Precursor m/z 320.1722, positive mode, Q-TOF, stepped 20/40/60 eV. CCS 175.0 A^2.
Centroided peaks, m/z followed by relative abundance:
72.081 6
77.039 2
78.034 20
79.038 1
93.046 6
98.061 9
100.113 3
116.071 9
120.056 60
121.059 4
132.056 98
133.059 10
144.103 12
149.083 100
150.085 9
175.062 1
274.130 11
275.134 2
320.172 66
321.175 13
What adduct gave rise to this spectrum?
[M+H]+
The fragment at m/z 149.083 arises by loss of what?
C8H13NO3
Which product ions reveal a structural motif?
72.081 = valine immonium
Which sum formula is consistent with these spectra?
C15H21N5O3
Key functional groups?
amide; carbamate; pyridine
Elucidated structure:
c1cccc2nnc(CNC(=O)C(NC(=O)OCC)C(C)C)n12
